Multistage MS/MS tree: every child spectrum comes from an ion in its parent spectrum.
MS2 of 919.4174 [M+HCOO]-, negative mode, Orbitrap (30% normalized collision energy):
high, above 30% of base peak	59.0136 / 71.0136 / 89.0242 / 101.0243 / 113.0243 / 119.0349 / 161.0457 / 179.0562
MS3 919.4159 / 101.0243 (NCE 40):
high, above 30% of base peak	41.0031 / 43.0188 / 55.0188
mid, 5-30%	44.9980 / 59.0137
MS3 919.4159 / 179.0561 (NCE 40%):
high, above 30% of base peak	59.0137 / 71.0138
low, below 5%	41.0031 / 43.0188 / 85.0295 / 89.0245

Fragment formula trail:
C43H67O21-, minus C39H62O18 gives C4H5O3-
C43H67O21-, minus C37H56O15 gives C6H11O6-
- Formula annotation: C42H66O19
- Write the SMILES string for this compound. C1CC(OC2OC(C)C(OC3OC(CO)C(OC4OC(CO)C(O)C(O)C4O)C(O)C3O)C(OC)C2O)CC2CCC3C(CCC45COC6(COC(=O)C6)C4CCC35O)C12C
